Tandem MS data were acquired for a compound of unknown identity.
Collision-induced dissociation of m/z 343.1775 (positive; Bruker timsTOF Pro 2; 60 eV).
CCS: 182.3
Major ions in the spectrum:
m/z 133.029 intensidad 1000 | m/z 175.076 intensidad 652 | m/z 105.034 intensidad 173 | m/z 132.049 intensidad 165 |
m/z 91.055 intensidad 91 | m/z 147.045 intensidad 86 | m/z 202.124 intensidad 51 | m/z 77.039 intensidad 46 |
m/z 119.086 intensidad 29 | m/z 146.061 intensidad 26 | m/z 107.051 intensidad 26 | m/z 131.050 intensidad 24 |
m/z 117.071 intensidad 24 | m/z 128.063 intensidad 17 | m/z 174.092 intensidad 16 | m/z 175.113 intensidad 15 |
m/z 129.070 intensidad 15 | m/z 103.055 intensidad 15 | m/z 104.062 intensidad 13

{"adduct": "[M+H]+", "neutral_mass": "342.1692", "precursor_ion": "C18H23N4O3+", "fragments": "202.124 C13H16NO+; 175.076 C11H11O2+; 133.029 C8H5O2+; 105.034 C7H5O+; 91.055 C7H7+", "diagnostic_ions": "105.034 = benzoyl; 77.039 = phenyl", "formula": "C18H22N4O3", "rdbe": "10", "groups": "amide, benzene ring, pyrazole", "smiles": "O1CC(C)(C)c2cccc(C(=O)NC(C)(Cn3cccn3)C(N)=O)c21"}
